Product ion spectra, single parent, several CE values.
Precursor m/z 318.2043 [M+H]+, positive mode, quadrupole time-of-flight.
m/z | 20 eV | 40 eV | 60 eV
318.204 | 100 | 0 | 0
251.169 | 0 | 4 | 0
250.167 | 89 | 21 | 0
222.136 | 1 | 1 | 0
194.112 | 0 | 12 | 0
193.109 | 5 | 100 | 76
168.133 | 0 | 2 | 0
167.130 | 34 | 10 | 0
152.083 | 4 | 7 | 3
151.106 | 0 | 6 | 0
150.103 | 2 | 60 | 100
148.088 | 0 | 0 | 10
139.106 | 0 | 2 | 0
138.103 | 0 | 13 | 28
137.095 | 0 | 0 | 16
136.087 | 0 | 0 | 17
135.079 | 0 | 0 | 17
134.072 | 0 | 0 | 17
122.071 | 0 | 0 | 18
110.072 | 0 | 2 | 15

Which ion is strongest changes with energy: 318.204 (C15H24N7O+) at the low end, 150.103 (C8H12N3+) at the high end.
Major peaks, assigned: 250.167 C12H20N5O+; 193.109 C9H13N4O+; 167.130 C8H15N4+; 150.103 C8H12N3+; 138.103 C7H12N3+; 136.087 C7H10N3+; 134.072 C7H8N3+; 122.071 C6H8N3+. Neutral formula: C15H23N7O. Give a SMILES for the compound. Cn1cnnc1C1CCCN(C(=O)NCCCn2ccnc2)C1.
